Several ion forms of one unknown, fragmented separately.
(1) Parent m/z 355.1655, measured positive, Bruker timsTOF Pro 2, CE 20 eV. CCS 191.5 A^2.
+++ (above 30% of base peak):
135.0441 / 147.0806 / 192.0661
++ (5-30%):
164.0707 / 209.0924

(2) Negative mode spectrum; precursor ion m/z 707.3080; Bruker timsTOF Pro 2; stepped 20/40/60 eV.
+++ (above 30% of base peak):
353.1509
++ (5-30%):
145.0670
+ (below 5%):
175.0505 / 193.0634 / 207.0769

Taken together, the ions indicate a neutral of 354.1582 from 355.1655 as [M+H]+, 354.1576 from 707.3080 as [2M-H]-.
1. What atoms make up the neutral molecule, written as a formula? C20H22N2O4
2. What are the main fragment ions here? from the [M+H]+ precursor, 209.0924 C10H13N2O3+; 192.0661 C10H10NO3+; 164.0707 C9H10NO2+; 147.0806 C10H11O+; 135.0441 C8H7O2+
3. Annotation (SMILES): COc1ccccc1C(=O)NCC(=O)NC1CCCc2c(O)cccc21
